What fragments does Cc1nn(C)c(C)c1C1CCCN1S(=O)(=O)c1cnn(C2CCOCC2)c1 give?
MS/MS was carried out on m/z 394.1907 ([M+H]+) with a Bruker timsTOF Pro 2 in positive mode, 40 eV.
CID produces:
121.0769  6 [C7H9N2+]
130.9917  11 [C3H3N2O2S+]
136.0888  3
137.1080  5 [C8H13N2+]
200.0496  4
215.0490  100
284.1073  14 [C12H18N3O3S+]
394.1914  6 [C18H28N5O3S+]
